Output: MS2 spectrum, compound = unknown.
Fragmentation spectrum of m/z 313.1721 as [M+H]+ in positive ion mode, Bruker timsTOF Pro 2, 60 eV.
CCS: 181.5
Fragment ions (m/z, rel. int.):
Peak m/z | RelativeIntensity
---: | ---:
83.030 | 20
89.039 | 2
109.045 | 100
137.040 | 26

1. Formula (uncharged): C19H21FN2O
2. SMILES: O=C(c1ccc(F)c(C)c1)N1CC(CN)C(c2ccccc2)C1
